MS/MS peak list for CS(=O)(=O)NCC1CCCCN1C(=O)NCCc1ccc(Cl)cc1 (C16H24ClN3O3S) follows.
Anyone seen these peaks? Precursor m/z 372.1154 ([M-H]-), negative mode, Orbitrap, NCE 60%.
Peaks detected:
[
63.9620;10% O2S-
64.9698;16% HO2S-
78.9855;40% CH3O2S-
91.9808;35% CH2NO2S-
93.9965;12% CH4NO2S-
189.0705;2% C7H13N2O2S-
191.0861;100% C7H15N2O2S-
]
